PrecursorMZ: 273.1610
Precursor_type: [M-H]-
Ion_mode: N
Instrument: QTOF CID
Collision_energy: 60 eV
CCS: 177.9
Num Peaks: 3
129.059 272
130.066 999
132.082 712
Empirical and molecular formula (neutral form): C16H22N2O2
Give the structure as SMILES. CC(C)(C)C(=O)NCC(=O)Nc1ccc2c(c1)CCC2
